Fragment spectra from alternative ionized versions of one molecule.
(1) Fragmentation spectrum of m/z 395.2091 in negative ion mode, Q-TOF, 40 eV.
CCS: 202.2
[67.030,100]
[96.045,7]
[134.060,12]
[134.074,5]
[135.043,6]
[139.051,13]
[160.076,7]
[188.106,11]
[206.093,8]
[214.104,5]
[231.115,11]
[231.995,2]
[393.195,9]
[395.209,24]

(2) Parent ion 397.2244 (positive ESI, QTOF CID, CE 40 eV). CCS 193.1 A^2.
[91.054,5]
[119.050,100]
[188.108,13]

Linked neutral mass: 396.2164 from 395.2091 as [M-H]-, 396.2171 from 397.2244 as [M+H]+
{"formula": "C22H28N4O3", "fragments": "from the [M+H]+ precursor, 188.108 C12H14NO+, 119.050 C8H7O+, 91.054 C7H7+", "smiles": "Cc1cccc(C(=O)N2CCCC2C(=O)NC2CC(Cn3cccn3)CC2O)c1"}
